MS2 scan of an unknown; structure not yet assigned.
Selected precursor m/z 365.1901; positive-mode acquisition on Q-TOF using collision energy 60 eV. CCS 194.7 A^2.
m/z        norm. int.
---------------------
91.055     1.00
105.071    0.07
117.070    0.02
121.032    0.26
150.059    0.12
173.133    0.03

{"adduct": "[M+H]+", "diagnostic_ions": "91.055 = benzyl/tropylium", "formula": "C19H28N2O3S", "rdbe": "7", "groups": "urea, benzene ring", "smiles": "C1CN(C(=O)NCc2ccc(C3CCCCC3)cc2)CCS(=O)(=O)C1", "name": "N-[(4-cyclohexylphenyl)methyl]-1,1-dioxo-1lambda6,4-thiazepane-4-carboxamide"}
